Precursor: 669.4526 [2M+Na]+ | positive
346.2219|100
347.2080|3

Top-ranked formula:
C16H29N5O2
Assign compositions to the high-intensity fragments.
346.2219 C16H29N5NaO2+
Total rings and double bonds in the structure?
5
MS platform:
Bruker timsTOF Pro 2
Energy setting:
20 eV
Collision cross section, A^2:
256.4
